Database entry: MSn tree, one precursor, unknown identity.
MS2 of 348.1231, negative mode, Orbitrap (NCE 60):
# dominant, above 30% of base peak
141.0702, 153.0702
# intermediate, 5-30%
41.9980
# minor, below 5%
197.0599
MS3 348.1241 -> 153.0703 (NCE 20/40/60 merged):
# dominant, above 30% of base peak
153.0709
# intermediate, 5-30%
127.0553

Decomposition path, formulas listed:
C21H18NO4- -(C9H9NO4)-> C12H9-
{"adduct": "[M-H]-", "formula": "C21H19NO4", "smiles": "O=C(NC(Cc1ccc2ccccc2c1)C(=O)O)OCc1ccccc1"}
